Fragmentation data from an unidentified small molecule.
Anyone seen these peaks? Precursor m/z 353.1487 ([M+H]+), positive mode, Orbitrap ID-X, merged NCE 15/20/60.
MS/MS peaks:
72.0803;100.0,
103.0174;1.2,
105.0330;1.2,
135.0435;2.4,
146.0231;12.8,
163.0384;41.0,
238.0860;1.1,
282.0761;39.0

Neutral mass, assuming [M+H]+: 353.1487 - 1.0073 = 352.1414 Da.
Note: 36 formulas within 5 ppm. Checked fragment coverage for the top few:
C15H21ClN6O2 -0.1 ppm, 80%
C18H22F2N2OS -1.9 ppm, 92%
C20H20N2O4 -2.5 ppm, 100%
C11H22FN6O4P -2.8 ppm, 93%
C13H20N8O2S -4.5 ppm, 100%
Tie-break: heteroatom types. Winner C20H20N2O4 (-2.5 ppm, RDBE 12); runner-up C13H20N8O2S needs more element kinds.
Main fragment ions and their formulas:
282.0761 C16H12NO4+, loss of pyrrolidine (C4H9N)
163.0384 C9H7O3+, loss of C11H14N2O
146.0231 C8H4NO2+, loss of C12H17NO2
72.0803 C4H10N+, loss of C16H11NO4
For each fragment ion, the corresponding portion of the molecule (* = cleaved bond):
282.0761 *C(=O)c1ccccc1NC(=O)c1ccc(C(=O)OC)cc1
163.0384 *C(=O)c1ccc(C(=O)OC)cc1
72.0803 *N1CCCC1
Match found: C20H20N2O4 / C1CCN(C(=O)c2ccccc2NC(=O)c2ccc(C(=O)OC)cc2)C1
